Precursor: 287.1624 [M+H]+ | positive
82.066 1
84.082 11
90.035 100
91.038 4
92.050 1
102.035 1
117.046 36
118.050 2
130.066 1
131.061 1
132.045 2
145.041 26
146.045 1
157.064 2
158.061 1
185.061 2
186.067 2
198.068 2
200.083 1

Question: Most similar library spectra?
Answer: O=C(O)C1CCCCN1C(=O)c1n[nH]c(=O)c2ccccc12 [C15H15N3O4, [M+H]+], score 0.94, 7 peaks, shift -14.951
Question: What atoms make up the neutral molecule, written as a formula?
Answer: C14H18N6O
Question: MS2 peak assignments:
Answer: 90.035 C6H4N+, 84.082 C5H10N+
Question: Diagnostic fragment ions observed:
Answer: 84.082 = tetrahydropyridinium (piperidine type)
Question: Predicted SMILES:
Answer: CNC1CCCN(C(=O)c2ccccc2-n2cnnn2)C1
Question: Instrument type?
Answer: Bruker timsTOF Pro 2
Question: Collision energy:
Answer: 60 eV
Question: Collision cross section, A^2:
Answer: 160.9
